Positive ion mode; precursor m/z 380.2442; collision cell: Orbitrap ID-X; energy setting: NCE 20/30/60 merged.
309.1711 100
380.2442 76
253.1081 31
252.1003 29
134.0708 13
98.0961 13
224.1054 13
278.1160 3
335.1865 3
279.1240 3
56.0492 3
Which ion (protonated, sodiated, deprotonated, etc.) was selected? [M+H]+
Formula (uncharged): C22H29N5O
Ring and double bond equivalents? 11
Best-matching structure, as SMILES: CCCCOc1ccc(-c2cc3c(N4CCN(CC)CC4)nccn3n2)cc1
Putative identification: 1-[2-(4-BUTOXYPHENYL)PYRAZOLO[1,5-A]PYRAZIN-4-YL]-4-ETHYLPIPERAZINE
